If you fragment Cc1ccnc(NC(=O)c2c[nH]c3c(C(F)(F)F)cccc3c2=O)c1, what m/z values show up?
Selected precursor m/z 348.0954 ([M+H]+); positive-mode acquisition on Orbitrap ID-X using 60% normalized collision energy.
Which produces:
| m/z | rel. int. | ion |
|---|---|---|
| 109.0759 | 100 | C6H9N2+ |
| 256.0415 | 70 |  |
| 220.0206 | 46 | C11H4F2NO2+ |
| 238.0312 | 34 |  |
| 258.0374 | 23 |  |
| 110.0600 | 18 |  |
